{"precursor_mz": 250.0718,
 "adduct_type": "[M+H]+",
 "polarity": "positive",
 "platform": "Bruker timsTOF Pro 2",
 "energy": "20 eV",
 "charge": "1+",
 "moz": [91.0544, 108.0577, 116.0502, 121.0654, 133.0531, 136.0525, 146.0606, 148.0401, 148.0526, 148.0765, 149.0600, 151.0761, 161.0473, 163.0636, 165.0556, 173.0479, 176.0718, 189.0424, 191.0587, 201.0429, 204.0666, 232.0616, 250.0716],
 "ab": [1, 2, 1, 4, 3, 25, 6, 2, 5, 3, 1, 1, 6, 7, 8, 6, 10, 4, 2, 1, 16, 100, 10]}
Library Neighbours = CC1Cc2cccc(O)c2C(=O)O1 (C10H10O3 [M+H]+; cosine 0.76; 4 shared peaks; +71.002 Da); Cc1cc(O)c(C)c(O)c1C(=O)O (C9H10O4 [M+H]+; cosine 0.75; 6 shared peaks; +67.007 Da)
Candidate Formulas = C9H12FNO6 (-1.4 ppm), C12H11NO5 (+3.2 ppm), C7H12ClF4N3 (-4.3 ppm), C5H14ClF2N5S (+7.5 ppm), C12H12ClN3O (-9.5 ppm); 17 CHNOPSFCl formulas within 10 ppm
Formula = C12H11NO5
Fragments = 232.0616 C12H10NO4+, 204.0666 C11H10NO3+, 176.0718 C10H10NO2+, 173.0479 C10H7NO2+, 163.0636 C9H9NO2+, 161.0473 C9H7NO2+, 146.0606 C9H8NO+, 136.0525 C8H8O2+
Neutral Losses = H2O (water) to 232.0616; CH2O2 (formic acid (or H2O + CO)) to 204.0666
Smiles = COc1ccc(OC)c(-c2cc(C(=O)O)no2)c1
